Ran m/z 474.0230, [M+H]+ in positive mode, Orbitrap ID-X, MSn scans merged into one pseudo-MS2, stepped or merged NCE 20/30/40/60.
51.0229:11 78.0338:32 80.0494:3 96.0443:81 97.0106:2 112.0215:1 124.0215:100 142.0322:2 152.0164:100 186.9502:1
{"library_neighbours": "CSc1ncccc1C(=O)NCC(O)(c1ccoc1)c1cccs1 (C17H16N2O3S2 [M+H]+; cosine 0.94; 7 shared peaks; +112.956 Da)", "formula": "C19H16BrN5O3S", "fragments": "152.0164 C7H6NOS+, 124.0215 C6H6NS+, 78.0338 C5H4N+", "smiles": "Cn1ncc(Br)c1C(=O)Oc1cccc(C=NNC(=O)CSc2ccccn2)c1"}
